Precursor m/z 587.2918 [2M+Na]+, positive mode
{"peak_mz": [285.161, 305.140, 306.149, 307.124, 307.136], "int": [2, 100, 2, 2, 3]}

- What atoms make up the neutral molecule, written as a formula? C13H22N4OS
- Instrument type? Bruker timsTOF Pro 2
- Energy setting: 40 eV
- CCS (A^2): 233.9
